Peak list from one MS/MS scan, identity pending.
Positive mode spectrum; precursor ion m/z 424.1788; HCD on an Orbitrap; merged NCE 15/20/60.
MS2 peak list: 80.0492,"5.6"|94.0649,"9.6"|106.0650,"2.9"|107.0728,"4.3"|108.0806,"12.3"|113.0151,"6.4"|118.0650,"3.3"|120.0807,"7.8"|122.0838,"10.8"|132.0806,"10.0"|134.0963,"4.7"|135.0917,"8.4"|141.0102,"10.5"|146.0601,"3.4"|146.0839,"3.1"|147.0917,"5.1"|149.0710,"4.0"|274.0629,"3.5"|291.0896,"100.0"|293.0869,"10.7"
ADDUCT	[M+H]+
NEUTRAL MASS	423.1714
PRECURSOR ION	C24H27ClN3O2+
FRAGMENTS	291.0896 C15H16ClN2O2+; 141.0102 C7H6ClO+; 132.0806 C9H10N+; 122.0838 C7H10N2+; 108.0806 C7H10N+
FORMULA	C24H26ClN3O2
RDBE	13
GROUPS	amide, tertiary amine, benzene ring, aryl chloride
SMILES	Cn1cccc1C(CNC(=O)COc1ccc(Cl)cc1)N1CCc2ccccc2C1
